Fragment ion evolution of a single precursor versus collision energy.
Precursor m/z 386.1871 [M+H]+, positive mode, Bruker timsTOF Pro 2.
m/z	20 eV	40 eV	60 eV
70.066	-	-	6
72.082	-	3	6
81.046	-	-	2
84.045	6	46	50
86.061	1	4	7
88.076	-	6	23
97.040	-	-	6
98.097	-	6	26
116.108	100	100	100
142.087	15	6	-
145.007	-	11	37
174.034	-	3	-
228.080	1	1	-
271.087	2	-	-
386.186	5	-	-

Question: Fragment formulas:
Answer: 145.007 C4H5N2O2S+; 142.087 C7H12NO2+; 116.108 C6H14NO+; 98.097 C6H12N+; 88.076 C4H10NO+; 84.045 C4H6NO+
Question: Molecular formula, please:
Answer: C16H27N5O4S
Question: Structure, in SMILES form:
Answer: CC1COCCCN1C(=O)NC1CCN(S(=O)(=O)c2cnn(C)c2)CC1
Question: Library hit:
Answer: 3-methyl-N-{1-[(1-methyl-1H-pyrazol-4-yl)sulfonyl]piperidin-4-yl}-1,4-oxazepane-4-carboxamide
